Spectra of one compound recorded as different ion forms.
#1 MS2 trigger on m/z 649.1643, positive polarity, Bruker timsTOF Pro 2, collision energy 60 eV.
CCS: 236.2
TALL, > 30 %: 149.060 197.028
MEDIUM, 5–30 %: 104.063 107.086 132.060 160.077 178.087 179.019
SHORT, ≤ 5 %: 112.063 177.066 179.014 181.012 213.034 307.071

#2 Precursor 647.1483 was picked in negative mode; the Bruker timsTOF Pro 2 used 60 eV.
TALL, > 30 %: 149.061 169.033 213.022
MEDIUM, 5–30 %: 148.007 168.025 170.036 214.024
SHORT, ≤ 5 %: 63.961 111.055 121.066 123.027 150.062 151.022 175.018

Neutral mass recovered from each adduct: 324.0785 from 649.1643 as [2M+H]+; 324.0778 from 647.1483 as [2M-H]-.
{"formula": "C14H16N2O5S", "fragments": "from the [2M-H]- precursor, 213.022 C9H9O4S-, 169.033 C8H9O2S-, 149.061 C9H9O2-", "smiles": "CCc1oncc1NS(=O)(=O)c1cc(C)c(C)c(C(=O)O)c1"}
